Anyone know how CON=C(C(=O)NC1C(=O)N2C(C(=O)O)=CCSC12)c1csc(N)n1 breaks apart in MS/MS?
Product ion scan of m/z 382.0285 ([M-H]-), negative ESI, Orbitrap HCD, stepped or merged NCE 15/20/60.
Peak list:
239.0236=100 = C8H7N4O3S-
195.0339=19
123.9970=12 = C4H2N3S-
81.9751=10 = C3NS-
208.0053=10
41.9980=7 = CNO-
163.0075=6
96.9860=6 = C3HN2S-
57.9752=6 = CNS-
150.0123=4 = C6H4N3S-
122.9890=4 = C4HN3S-
91.0295=3
92.0247=3
164.0156=3
65.0139=3 = C3HN2-
206.9976=3 = C7H3N4O2S-
282.9954=2 = C9H7N4O3S2-
273.0318=2
175.0252=2
205.9896=2
